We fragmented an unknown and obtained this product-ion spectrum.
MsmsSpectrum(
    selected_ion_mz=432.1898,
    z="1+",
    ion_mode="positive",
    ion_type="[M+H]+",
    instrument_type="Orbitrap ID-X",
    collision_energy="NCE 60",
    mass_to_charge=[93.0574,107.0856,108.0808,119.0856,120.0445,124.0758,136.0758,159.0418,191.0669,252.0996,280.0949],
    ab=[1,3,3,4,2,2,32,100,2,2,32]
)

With [M+H]+ as the ion type, we get M = 432.1898 - 1.0073 = 431.1825.
Accurate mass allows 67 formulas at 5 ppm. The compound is C23H24F3N3O2 (+1.1 ppm, 12 rings plus double bonds).
Observed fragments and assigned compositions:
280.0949 C15H13F3NO+, loss of C8H12N2O
159.0418 C8H6F3+, loss of C15H19N3O2
136.0758 C8H10NO+, loss of C15H15F3N2O
108.0808 C7H10N+, loss of C16H15F3N2O2
Output: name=DM-01; formula=C23H24F3N3O2; smiles=Cc1cc(C)c(CNC(=O)c2c(C)cn(Cc3ccc(C(F)(F)F)cc3)c2C)c(=O)[nH]1
